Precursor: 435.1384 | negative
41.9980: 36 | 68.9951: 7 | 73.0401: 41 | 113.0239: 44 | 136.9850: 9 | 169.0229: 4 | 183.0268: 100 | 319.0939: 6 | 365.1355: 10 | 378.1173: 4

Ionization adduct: [M-H]-. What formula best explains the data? C18H23F3N2O7. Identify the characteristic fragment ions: 41.9980 = cyanate. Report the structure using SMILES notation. CCOC(=O)C1C(c2cc(OC)c(OC)c(OC)c2)NC(=O)N(C)C1(O)C(F)(F)F. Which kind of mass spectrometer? Orbitrap ID-X. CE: NCE 20.
